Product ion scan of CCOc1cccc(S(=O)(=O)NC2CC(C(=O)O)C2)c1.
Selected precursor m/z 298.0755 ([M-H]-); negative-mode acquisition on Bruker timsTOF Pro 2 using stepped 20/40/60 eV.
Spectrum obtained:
above 30% of base peak: 185.028	298.076. 5-30%: 92.027	107.038	121.066	170.999	200.039	254.087. below 5%: 109.030	137.060.
